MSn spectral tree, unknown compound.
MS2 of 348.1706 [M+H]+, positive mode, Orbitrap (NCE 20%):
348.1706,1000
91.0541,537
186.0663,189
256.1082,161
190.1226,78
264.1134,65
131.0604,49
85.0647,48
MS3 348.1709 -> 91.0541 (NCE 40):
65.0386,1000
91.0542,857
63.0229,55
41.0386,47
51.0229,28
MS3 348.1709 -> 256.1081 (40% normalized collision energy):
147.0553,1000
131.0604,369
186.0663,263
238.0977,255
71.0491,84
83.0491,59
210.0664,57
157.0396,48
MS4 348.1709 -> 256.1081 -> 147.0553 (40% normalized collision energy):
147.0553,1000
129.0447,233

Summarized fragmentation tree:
C21H22N3O2+ -(C14H15N3O2)-> C7H7+
C21H22N3O2+ -(C7H8)-> C14H14N3O2+
Q: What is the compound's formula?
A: C21H21N3O2
Q: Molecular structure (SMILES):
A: C1(CN(Cc2ccccc2)C(=O)c2nccc3cccnc23)CCCO1
